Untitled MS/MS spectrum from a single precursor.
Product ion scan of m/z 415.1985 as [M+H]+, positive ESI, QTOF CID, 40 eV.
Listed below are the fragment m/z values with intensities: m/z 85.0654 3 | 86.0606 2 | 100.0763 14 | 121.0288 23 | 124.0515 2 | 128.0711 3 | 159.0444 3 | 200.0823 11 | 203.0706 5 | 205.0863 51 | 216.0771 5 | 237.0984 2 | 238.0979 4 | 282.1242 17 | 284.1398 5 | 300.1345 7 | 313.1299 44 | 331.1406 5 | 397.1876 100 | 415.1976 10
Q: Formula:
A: C21H26N4O5
Q: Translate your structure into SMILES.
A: O=C(Nc1ccn(CC(=O)N2CCOCC2)n1)c1cccc(OCC2CCCO2)c1
